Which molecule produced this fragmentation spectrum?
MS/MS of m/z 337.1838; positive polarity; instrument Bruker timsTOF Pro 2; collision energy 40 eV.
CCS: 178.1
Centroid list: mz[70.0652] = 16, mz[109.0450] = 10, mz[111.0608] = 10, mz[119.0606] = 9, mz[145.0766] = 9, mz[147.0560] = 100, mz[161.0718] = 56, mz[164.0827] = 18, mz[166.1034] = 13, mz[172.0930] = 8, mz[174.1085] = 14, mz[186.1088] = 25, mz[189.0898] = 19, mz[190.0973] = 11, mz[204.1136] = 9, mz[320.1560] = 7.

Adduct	[M+H]+
Formula	C17H22F2N4O
Groups	amide, tertiary amine, aniline nitrogen, pyridine, piperazine
Smiles	NC(=O)c1cccnc1N1CCN(CC2CC3C(C2)C3(F)F)CC1
